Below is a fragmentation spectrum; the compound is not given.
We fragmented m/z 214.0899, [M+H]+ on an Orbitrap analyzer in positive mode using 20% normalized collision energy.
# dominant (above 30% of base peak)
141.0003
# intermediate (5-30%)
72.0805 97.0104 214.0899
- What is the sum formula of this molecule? C10H15NO2S
- Structure, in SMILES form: CCN(CC)Cc1ccc(C(=O)O)s1
